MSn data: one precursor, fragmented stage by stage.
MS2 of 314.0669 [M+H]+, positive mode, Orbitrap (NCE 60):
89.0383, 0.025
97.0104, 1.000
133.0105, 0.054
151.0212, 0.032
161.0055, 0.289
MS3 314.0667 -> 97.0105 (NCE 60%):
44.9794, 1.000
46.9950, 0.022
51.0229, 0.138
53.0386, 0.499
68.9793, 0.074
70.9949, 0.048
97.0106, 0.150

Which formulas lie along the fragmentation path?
C17H16NOS2+ -(C12H11NOS)-> C5H5S+
Identify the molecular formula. C17H15NOS2
Canonical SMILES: O=C(c1cc2ccccc2s1)N(Cc1ccsc1)C1CC1
